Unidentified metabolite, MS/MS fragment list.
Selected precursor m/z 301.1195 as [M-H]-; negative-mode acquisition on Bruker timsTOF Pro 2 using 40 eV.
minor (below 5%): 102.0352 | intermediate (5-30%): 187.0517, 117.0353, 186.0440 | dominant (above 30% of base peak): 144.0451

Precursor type [M-H]-; M(neutral) = 301.1195 + 1.0073 = 302.1268 Da.
formula_candidates=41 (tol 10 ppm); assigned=C16H18N2O4; error=+0.4 ppm; rdbe=9
Fragment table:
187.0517 C10H7N2O2-, loss of C6H10O2
186.0440 C10H6N2O2-, loss of C6H11O2
144.0451 C9H6NO-, loss of C7H11NO3
102.0352 C7H4N-, loss of C9H13NO4
Which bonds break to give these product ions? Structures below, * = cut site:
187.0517 *NC(=O)c1coc(-c2ccccc2)n1
186.0440 *NC(=O)c1coc(-c2ccccc2)n1
144.0451 *c1coc(-c2ccccc2)n1
All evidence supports C16H18N2O4 with the connectivity C(=O)(NC(C)(CC)CC(=O)O)c1coc(-c2ccccc2)n1.
